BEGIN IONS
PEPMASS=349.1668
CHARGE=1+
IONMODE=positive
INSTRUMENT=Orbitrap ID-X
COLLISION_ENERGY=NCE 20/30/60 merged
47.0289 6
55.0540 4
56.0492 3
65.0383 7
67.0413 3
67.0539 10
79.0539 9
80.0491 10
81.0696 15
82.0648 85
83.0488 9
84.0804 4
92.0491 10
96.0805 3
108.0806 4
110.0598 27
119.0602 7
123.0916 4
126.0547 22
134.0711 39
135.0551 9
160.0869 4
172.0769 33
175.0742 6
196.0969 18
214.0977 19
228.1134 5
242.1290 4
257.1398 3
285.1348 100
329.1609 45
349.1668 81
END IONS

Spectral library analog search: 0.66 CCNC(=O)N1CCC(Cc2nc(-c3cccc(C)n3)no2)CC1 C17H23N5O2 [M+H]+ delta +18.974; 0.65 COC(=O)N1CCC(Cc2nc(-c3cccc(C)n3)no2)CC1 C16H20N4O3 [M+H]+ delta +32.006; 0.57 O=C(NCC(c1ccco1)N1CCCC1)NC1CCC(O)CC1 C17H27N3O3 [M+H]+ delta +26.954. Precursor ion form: [M+H]+. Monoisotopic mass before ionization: 348.1598. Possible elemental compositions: C14H26Cl2N6 (-0.2 ppm), C17H21FN4O3 (-0.7 ppm), C12H24F4N4OS (-3.4 ppm), C14H27F3O4S (+3.8 ppm); 30 CHNOPSFCl formulas within 5 ppm. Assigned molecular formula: C17H21FN4O3. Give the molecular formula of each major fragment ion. 329.1609 C17H21N4O3+, 285.1348 C15H17N4O2+, 172.0769 C8H11FNO2+, 134.0711 C7H8N3+, 82.0648 C5H8N+. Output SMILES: Cc1cccc(-c2noc(CC3CCN(C(=O)OCCF)CC3)n2)n1.
